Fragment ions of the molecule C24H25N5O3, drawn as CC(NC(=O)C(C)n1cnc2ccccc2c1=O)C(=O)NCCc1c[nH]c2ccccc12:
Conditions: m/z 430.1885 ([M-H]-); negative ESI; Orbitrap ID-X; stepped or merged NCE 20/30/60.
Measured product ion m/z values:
strong (>30%): 145.0395 113.0347
medium (5-30%): 430.1863 173.0704
weak (<5%): 256.1077
